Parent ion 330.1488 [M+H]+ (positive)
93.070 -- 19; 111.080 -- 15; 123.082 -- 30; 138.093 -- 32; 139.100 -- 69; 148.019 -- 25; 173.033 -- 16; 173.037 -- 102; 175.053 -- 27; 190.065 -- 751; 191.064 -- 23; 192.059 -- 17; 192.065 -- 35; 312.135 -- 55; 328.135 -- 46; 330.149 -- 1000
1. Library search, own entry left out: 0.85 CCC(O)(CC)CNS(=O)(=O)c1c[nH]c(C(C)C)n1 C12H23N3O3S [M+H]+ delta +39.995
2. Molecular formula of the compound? C14H23N3O4S
3. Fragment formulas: 173.037 C6H9N2O2S+, 139.100 C8H13NO+, 123.082 C8H11O+
4. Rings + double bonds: 5
5. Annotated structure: O1CCC2(CC1)C(O)CC2NS(=O)(=O)c1cn(C(C)C)cn1
6. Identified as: N-[(1R,3R)-3-hydroxy-7-oxaspiro[3.5]nonan-1-yl]-1-(propan-2-yl)-1H-imidazole-4-sulfonamide
7. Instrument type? Bruker timsTOF Pro 2
8. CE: 20 eV
9. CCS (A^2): 176.0
